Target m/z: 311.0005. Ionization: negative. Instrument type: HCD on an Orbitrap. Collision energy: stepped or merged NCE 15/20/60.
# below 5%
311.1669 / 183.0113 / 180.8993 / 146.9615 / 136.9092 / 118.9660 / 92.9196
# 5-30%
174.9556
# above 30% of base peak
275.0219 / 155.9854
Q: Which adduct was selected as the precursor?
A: [M+Cl]-
Q: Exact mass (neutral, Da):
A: 276.0302
Q: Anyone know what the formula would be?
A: C13H9ClN2O3
Q: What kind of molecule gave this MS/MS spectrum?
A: Benzenoids > Benzene and substituted derivatives > Nitrobenzenes
Q: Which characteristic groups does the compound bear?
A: amide; nitro; benzene ring; aryl chloride
Q: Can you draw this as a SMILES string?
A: O=C(Nc1ccccc1)c1cc([N+](=O)[O-])ccc1Cl
